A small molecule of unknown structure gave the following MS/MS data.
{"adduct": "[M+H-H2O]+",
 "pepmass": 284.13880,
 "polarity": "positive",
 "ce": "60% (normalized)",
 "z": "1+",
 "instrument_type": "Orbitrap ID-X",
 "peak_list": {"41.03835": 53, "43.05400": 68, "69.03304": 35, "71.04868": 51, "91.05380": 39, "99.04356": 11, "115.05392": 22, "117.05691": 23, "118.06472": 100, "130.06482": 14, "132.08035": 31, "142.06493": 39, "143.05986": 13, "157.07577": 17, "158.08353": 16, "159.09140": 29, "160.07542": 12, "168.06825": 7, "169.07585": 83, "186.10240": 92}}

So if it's [M+H-H2O]+, the molecule itself is 284.13880 + 17.0033 = 301.1421 Da.
There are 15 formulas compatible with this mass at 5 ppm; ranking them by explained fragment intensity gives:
C16H19N3O3 -1.8 ppm, 100%
C10H20N7O2P +1.6 ppm, 99%
C9H16FN9O2 +3.3 ppm, 98%
C9H25ClN5O2P -4.5 ppm, 55%
Result: C16H19N3O3 (-1.8 ppm, RDBE 9). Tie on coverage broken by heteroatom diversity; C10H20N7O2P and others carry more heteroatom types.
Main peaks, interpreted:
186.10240 C11H12N3+, loss of C5H6O2
169.07585 C11H9N2+, loss of C5H9NO2
118.06472 C8H8N+, loss of C8H10N2O2
91.05380 C7H7+, loss of C9H11N3O2; benzyl/tropylium
71.04868 C4H7O+, loss of C12H11N3O
43.05400 C3H7+, loss of C13H11N3O2
41.03835 C3H5+, loss of C13H13N3O2
Explained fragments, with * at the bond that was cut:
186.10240 *NCC(*)c1ccc(-n2cccn2)cc1
169.07585 *CC(*)c1ccc(-n2cccn2)cc1
71.04868 *C1CCOC1
Compound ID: N-{2-hydroxy-2-[4-(1H-pyrazol-1-yl)phenyl]ethyl}oxolane-3-carboxamide; molecular formula C16H19N3O3; SMILES O=C(NCC(O)c1ccc(-n2cccn2)cc1)C1CCOC1
